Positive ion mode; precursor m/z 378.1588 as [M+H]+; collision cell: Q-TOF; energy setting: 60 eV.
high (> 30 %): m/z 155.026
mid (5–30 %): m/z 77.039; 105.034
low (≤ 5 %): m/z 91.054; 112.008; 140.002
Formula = C19H24ClN3O3
Smiles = CN(Cc1ccc(OC)c(Cl)c1)C(=O)c1nn(C)c2c1CC(C)OC2C
